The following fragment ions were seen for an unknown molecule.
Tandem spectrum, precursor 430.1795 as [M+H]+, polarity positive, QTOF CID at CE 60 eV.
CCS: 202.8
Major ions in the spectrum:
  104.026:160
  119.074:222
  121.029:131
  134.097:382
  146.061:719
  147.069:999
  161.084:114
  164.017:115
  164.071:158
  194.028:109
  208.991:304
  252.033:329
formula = C22H27N3O4S
groups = amide; tertiary amine; benzene ring; piperazine
smiles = CN1CCN(C(=O)c2ccc(S(=O)(=O)CC(=O)N(C)C)cc2)C(c2ccccc2)C1
name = N,N-dimethyl-2-[4-(4-methyl-2-phenylpiperazine-1-carbonyl)benzenesulfonyl]acetamide
